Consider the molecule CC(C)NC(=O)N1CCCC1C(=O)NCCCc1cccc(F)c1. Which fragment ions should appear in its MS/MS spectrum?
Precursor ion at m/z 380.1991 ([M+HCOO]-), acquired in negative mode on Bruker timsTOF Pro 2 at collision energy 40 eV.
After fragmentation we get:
mz = [123.0605, 152.0893, 180.0813, 221.1113, 249.1416]
rel_int = [2, 25, 2, 9, 100]
CCS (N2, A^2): 192.5
